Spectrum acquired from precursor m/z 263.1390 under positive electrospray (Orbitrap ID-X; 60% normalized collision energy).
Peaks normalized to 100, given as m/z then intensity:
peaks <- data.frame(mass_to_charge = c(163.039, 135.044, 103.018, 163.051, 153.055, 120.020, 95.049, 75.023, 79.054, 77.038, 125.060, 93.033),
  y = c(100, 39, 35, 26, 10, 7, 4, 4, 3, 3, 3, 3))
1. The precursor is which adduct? [M+H]+
2. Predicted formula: C14H18N2O3
3. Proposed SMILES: COC(=O)c1ccc(C(=O)N2CCC(N)CC2)cc1
